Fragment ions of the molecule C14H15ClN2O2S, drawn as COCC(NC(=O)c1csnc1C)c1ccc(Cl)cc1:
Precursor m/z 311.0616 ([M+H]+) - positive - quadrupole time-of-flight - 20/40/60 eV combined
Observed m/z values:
abundant (>30%): 169.042 [C9H10ClO+] / 126.002 [C5H4NOS+] / 137.016 [C6H5N2S+]
less abundant (5-30%): 134.073 / 102.047 [C8H6+] / 143.028 [C5H7N2OS+] / 101.039 [C8H5+] / 91.055 [C7H7+] / 105.070 [C8H9+] / 139.032 [C6H7N2S+] / 279.036 [C13H12ClN2OS+] / 84.975
